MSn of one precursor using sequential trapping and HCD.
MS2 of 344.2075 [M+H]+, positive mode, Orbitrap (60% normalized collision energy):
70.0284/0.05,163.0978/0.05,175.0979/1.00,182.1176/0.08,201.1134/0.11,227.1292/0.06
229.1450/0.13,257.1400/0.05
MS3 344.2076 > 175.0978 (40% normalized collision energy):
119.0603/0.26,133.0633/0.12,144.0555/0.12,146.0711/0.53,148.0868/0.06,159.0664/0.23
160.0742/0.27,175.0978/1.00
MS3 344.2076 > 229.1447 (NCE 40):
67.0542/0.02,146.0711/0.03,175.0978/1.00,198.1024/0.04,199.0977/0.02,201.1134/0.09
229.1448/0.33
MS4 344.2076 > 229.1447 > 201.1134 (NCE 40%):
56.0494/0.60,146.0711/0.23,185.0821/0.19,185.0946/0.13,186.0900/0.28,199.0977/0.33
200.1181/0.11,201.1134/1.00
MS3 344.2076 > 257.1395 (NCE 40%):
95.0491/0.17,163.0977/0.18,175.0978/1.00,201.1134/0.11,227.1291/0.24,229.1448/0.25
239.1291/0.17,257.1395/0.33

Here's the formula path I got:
C18H26N5O2+ -(C9H15NO2)-> C9H11N4+
C18H26N5O2+ -(C5H9NO2)-> C13H17N4+ -(C2H4)-> C11H13N4+
C18H26N5O2+ -(C4H9NO)-> C14H17N4O+
State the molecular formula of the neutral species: C18H25N5O2. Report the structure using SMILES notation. CCc1c[nH]c2ncnc(N3CCC(C(=O)N4CCOCC4)CC3)c12.
